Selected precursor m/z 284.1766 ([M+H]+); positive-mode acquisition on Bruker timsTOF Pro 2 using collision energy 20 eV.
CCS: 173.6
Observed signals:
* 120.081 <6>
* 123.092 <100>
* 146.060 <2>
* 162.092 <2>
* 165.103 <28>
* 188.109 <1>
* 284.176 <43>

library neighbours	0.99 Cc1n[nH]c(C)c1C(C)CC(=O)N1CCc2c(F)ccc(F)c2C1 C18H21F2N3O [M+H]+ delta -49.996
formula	C17H21N3O
precursor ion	C17H22N3O+
smiles	c1ccc2c(c1)CCN2C(=O)CC(C)c1c(C)n[nH]c1C
